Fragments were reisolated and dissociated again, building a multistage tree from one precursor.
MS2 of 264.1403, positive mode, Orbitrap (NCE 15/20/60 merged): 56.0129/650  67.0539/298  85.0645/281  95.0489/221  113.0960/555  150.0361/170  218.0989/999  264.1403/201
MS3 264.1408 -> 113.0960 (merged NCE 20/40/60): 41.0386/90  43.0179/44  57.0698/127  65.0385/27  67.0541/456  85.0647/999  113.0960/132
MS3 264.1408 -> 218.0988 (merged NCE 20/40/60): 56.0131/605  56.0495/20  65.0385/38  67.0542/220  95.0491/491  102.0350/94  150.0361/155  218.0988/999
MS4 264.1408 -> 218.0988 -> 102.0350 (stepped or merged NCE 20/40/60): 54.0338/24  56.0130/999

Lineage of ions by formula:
C12H20F2NO3+ -(C5H7F2NO2)-> C7H13O+
C12H20F2NO3+ -(C2H6O)-> C10H14F2NO2+ -(C6H9FO)-> C4H5FNO+
adduct	[M+H]+
formula	C12H19F2NO3
smiles	CCOC1(C(=O)N2CC(OC(F)F)C2)CCCC1
